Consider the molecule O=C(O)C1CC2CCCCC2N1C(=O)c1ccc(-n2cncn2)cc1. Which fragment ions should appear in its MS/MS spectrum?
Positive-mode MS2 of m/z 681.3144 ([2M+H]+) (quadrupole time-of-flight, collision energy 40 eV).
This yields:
Abundant, above 30% of base peak at m/z 172.0514, 341.1619.
Less abundant, 5-30% at m/z 124.1125, 295.1557.
Ion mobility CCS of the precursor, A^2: 260.4
